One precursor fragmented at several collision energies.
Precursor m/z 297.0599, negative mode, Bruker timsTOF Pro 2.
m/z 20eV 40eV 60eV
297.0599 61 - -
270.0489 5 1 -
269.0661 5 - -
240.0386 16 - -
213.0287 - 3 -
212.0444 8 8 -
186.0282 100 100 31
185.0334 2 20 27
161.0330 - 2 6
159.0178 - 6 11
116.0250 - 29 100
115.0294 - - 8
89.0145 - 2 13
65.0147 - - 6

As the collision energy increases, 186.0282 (C7H3F3N3-) gives way to 116.0250 (C6H2N3-) as the dominant ion.
Adduct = [M-H]-
Fragments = 240.0386 C10H5F3N3O-, 186.0282 C7H3F3N3-, 185.0334 C8H4F3N2-, 159.0178 C6H2F3N2-, 116.0250 C6H2N3-, 89.0145 C5HN2-
Formula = C12H9F3N4O2
Smiles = FC(F)(F)c1ccc(C#N)c(NC2CC(=O)N(C)C2=O)n1
